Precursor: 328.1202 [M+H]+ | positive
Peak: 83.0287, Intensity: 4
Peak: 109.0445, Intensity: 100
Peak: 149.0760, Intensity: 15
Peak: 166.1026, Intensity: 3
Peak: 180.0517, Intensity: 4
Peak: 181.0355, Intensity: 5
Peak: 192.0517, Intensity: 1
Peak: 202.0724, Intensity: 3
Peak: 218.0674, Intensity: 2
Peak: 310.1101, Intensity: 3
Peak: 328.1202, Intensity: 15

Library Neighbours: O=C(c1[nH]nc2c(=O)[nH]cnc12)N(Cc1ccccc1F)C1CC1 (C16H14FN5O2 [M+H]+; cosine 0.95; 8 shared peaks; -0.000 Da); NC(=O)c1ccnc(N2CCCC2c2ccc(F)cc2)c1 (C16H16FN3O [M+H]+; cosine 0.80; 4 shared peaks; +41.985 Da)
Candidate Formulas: C9H22N5O4PS (-0.3 ppm), C16H14FN5O2 (-0.7 ppm), C11H14F5N5O (+3.3 ppm), C15H21NO5S (-3.4 ppm), C11H17F4N5S (-3.5 ppm); 25 CHNOPSFCl formulas within 5 ppm
Formula: C16H14FN5O2
Fragments: 310.1101 C16H13FN5O+, 180.0517 C6H6N5O2+, 166.1026 C10H13FN+, 149.0760 C10H10F+, 109.0445 C7H6F+
Smiles: O=C(c1[nH]nc2nc[nH]c(=O)c12)N(Cc1ccccc1F)C1CC1
Instrument: Orbitrap ID-X
Collision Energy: merged NCE 20/30/60
